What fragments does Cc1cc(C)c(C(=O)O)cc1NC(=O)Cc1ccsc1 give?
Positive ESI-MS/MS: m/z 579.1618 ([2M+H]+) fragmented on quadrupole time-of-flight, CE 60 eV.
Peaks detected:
m/z;intensidade
148.077;16
160.076;39
272.073;100
CCS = 230.9
